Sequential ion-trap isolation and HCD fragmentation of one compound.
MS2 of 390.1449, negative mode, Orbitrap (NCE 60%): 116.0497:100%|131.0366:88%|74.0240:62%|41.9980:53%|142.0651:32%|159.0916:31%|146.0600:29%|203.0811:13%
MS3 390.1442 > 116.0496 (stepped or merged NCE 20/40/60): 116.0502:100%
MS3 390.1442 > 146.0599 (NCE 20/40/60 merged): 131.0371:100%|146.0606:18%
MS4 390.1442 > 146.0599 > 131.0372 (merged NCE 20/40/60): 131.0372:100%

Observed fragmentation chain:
C22H20N3O4- -(C14H14N2O4)-> C8H6N-
Adduct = [M-H]-
Formula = C22H21N3O4
Class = Organic acids and derivatives / Carboxylic acids and derivatives
Smiles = COc1ccc2c(ccn2CC(=O)NC(Cc2c[nH]c3ccccc23)C(=O)O)c1
